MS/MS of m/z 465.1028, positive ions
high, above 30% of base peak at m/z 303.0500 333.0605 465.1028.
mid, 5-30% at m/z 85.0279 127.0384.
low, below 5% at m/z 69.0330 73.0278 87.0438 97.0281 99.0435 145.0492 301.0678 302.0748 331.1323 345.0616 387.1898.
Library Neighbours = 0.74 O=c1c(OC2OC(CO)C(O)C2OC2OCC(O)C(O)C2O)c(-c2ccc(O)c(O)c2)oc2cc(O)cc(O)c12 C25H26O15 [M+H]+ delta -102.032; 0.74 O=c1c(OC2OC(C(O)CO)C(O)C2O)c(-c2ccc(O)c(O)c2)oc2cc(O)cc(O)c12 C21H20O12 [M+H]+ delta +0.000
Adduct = [M+H]+
Candidate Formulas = C21H20O12 (+0.1 ppm), C14H25F5O7S2 (-1.4 ppm), C11H26ClN8O4PS2 (+2.3 ppm), C23H20N4O3S2 (-4.7 ppm); 210 CHNOPSFCl formulas within 5 ppm
Formula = C21H20O12
Fragments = 333.0605 C16H13O8+, 303.0500 C15H11O7+, 145.0492 C6H9O4+, 127.0384 C6H7O3+, 85.0279 C4H5O2+
Class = Phenylpropanoids and polyketides > Flavonoids > Flavonoid glycosides
Np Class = Shikimates and Phenylpropanoids > Flavonoids > Flavonols
Smiles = O=c1c(O)c(-c2ccc(O)c(OC3OC(CO)C(O)C(O)C3O)c2)oc2cc(O)cc(O)c12
Name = quercetin-3'-glucoside
Reported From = Gossypium hirsutum, Gossypium arboreum
Instrument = Orbitrap ID-X
Collision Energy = 20% (normalized)
